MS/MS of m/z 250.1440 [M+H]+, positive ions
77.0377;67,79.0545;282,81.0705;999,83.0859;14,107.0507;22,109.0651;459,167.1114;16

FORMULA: C14H19NO3
FRAGMENTS: 109.0651 C7H9O+; 81.0705 C6H9+; 79.0545 C6H7+; 77.0377 C6H5+
SMILES: O=C(O)C1CC1C1CC1NC(=O)C12CCCC1C2
INSTRUMENT: Bruker timsTOF Pro 2
COLLISION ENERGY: 40 eV
CCS: 156.2
